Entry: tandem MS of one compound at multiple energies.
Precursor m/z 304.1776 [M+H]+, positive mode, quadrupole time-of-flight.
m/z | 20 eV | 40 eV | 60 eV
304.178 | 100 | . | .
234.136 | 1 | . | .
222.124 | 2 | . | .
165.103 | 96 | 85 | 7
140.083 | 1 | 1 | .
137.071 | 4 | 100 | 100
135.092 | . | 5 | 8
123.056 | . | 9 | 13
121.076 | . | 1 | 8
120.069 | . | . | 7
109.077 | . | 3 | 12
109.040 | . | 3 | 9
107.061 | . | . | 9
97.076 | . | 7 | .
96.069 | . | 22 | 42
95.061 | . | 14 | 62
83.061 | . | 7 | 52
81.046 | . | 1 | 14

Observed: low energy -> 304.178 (C15H22N5O2+) base peak; high energy -> 137.071 (C7H9N2O+) base peak.
Neutral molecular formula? C15H21N5O2. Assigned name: 6-ethoxy-N-[(2S,3S)-2-(1-methyl-1H-imidazol-2-yl)oxan-3-yl]pyrimidin-4-amine. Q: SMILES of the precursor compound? CCOc1cc(NC2CCCOC2c2nccn2C)ncn1.
